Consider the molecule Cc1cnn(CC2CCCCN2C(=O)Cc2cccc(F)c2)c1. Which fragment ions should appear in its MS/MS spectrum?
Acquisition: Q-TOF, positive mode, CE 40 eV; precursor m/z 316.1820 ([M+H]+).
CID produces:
strong (>30%): 98.097 [C6H12N+] 234.130 [C14H17FNO+]
medium (5-30%): 109.045 [C7H6F+]
